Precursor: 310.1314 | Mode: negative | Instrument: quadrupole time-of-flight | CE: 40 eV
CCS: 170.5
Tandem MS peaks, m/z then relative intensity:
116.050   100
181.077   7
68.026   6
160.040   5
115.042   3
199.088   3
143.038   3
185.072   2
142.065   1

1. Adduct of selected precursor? [M-H]-
2. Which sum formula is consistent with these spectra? C16H17N5O2
3. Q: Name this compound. 2-{2-[(1H-1,2,3-triazol-1-yl)methyl]morpholine-4-carbonyl}-1H-indole
4. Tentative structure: O=C(c1cc2ccccc2[nH]1)N1CCOC(Cn2ccnn2)C1
